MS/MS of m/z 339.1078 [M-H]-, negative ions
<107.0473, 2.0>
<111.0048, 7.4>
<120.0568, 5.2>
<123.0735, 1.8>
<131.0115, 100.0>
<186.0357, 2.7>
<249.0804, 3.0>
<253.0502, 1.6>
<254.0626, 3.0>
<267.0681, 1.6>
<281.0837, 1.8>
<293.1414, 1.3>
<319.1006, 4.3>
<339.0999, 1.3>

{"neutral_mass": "340.1147", "candidate_formulas": "C15H15F3N4O2 (+1.1 ppm), C14H26Cl2N2OS (+2.3 ppm), C20H20O3S (+5.2 ppm), C8H12F4N10O (+5.6 ppm), C9H17F5N4O4 (-5.6 ppm); 77 CHNOPSFCl formulas within 10 ppm", "formula": "C15H15F3N4O2", "fragments": "319.1006 C15H13F2N4O2-; 131.0115 C6H2F3-; 120.0568 C6H6N3-; 111.0048 C6HF2-", "neutral_losses": "FH (hydrogen fluoride) to 319.1006", "rdbe": "9", "smiles": "CN(CC1OCCC1c1ncn[nH]1)C(=O)c1ccc(F)c(F)c1F", "instrument": "Bruker timsTOF Pro 2", "collision_energy": "40 eV", "ccs": "177.6"}
